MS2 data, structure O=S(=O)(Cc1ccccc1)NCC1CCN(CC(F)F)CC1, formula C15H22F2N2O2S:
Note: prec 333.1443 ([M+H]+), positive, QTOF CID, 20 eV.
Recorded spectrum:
91.055 53
160.094 6
162.109 44
177.120 3
269.183 3
333.145 100
CCS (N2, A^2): 169.6
